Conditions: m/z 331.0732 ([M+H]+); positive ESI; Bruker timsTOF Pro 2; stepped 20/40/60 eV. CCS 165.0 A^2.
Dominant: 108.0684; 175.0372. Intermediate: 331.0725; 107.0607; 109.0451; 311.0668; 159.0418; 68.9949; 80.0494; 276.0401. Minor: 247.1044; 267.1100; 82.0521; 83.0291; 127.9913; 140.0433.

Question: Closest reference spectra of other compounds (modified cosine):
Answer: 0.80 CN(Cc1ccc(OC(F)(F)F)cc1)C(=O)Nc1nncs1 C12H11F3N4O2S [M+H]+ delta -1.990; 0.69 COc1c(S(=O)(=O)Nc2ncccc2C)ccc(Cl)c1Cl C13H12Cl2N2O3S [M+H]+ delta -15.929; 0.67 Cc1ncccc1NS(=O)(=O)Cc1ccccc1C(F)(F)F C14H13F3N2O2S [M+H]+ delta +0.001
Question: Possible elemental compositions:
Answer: C14H13F3N2O2S (+2.8 ppm), C11H17F2O7P (-6.3 ppm), C11H17F3N2O2S2 (-7.4 ppm), C14H10F4N2O3 (+9.6 ppm); 99 CHNOPSFCl formulas within 10 ppm
Question: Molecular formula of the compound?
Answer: C14H13F3N2O2S
Question: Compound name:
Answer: 2-methyl-5-({[4-(trifluoromethyl)phenyl]methanesulfonyl}methyl)pyrazine
Question: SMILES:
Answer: Cc1cnc(CS(=O)(=O)Cc2ccc(C(F)(F)F)cc2)cn1
